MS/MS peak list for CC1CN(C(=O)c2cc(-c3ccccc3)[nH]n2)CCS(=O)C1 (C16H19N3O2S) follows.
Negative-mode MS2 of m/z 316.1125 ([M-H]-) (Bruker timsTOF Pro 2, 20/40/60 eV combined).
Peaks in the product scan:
strong (>30%): 212.083 [C12H10N3O-]
medium (5-30%): 143.061 [C9H7N2-] 316.112 [C16H18N3O2S-] 240.113 [C14H14N3O-] 264.114
weak (<5%): 298.101 [C16H16N3OS-] 199.075 186.067 [C10H8N3O-]
Collision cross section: 189.3
